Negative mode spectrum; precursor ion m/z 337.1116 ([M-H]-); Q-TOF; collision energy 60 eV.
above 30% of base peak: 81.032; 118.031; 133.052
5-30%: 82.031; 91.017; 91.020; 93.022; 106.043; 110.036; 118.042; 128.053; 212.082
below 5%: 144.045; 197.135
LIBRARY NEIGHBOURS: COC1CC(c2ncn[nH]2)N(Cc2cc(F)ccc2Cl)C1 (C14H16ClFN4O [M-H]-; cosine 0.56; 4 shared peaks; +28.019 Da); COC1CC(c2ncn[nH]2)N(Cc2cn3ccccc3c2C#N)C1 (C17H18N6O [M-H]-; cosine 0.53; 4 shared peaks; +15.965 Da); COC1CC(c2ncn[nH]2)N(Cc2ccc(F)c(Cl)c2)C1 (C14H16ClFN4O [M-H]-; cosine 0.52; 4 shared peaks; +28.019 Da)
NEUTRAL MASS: 338.1190
CANDIDATE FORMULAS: C15H16F2N4O3 (-0.5 ppm), C19H19N2O2P (+1.4 ppm), C8H22ClF2N6O2P (-2.9 ppm); 73 CHNOPSFCl formulas within 10 ppm
FORMULA: C15H16F2N4O3
GROUPS: methoxy; tertiary amine; benzene ring; pyrrolidine
SMILES: COC1CC(c2ncn[nH]2)N(Cc2ccc3c(c2)OC(F)(F)O3)C1
